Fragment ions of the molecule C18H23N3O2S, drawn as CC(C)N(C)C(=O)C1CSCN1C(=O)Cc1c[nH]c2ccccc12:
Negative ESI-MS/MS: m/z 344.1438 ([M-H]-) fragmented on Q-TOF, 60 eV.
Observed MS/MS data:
98.049|0.05 99.057|0.05 111.020|0.06 114.093|0.03 116.051|0.06 125.037|0.04 126.043|0.04 128.051|1.00 130.066|0.38 140.049|0.04 141.046|0.06 141.106|0.05 142.065|0.08 154.055|0.03 155.062|0.06 157.053|0.14
CCS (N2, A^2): 176.5
